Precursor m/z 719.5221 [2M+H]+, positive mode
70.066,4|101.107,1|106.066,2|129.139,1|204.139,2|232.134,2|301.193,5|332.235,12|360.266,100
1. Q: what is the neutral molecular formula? C21H33N3O2
2. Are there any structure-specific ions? 70.066 = pyrrolinium (proline/pyrrolidine immonium)
3. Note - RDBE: 7
4. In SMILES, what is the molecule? CCN(C)C1CCN(C(=O)Cc2ccc(NC(=O)CC(C)(C)C)cc2)C1
5. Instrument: Bruker timsTOF Pro 2
6. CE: 60 eV
7. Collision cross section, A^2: 274.1
